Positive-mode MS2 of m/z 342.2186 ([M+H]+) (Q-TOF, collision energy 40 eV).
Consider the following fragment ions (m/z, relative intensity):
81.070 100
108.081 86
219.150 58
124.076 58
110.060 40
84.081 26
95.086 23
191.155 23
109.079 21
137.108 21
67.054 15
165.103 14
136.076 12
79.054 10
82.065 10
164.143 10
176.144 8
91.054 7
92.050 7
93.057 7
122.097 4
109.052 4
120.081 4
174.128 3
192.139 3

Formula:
C20H27N3O2
Which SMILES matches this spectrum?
COc1cccc(NC2CCN(C(=O)C3(C#N)CCCCC3)CC2)c1
